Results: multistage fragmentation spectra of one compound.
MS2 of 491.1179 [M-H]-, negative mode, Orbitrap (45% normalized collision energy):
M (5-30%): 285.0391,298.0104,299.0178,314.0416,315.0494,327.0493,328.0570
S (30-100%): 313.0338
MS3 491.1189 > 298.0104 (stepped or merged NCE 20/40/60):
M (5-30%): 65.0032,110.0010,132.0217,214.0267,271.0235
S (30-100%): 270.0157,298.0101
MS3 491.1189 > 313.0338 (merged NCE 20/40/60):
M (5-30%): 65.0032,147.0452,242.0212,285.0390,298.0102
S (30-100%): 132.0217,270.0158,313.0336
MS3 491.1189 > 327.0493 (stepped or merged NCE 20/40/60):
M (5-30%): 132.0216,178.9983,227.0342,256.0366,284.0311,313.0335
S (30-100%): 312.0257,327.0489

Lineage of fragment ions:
C23H23O12- -(C7H14O5)-> C16H9O7-
C23H23O12- -(C6H12O5)-> C17H11O7-
- Candidate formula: C23H24O12
- Compound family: Phenylpropanoids and polyketides > Flavonoids > Flavonoid glycosides
- Natural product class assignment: Shikimates and Phenylpropanoids / Flavonoids / Flavones
- Assigned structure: COc1cc(-c2cc(=O)c3c(O)c(OC)c(OC4OC(CO)C(O)C(O)C4O)cc3o2)ccc1O
- What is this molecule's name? jaceoside
- Known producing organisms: Centaurea virgata, Centaurea kilaea, Centaurea jacea and 1 more
